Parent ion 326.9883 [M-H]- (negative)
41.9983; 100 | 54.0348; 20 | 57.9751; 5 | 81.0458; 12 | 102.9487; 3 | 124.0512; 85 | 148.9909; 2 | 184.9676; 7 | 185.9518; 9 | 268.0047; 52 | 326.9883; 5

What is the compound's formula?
C12H10Cl2N4OS
Structure, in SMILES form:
c1cc(C(=O)NC(=S)Nc2cc(Cl)cc(Cl)c2)n(C)n1
MS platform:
Orbitrap ID-X, MSn scans merged into one pseudo-MS2
Collision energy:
merged NCE 15/20/40/60
